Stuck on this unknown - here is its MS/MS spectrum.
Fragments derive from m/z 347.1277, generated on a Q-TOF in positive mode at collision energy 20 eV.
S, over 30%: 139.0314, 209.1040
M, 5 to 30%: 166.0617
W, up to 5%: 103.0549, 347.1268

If [M+H]+ is correct, the neutral compound is 347.1277 - 1.0073 = 346.1204 Da.
87 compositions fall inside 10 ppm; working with C17H19ClN4O2 (+2.2 ppm; RDBE 10).
What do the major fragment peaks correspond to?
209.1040 C9H13N4O2+, loss of C8H7Cl
166.0617 C7H8N3O2+, loss of C10H12ClN
139.0314 C8H8Cl+, loss of C9H12N4O2
103.0549 C8H7+, loss of C9H13ClN4O2
The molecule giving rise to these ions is CC(c1ccc(Cl)cc1)N1CCN(C(=O)c2ccc(=O)[nH]n2)CC1 (C17H19ClN4O2).
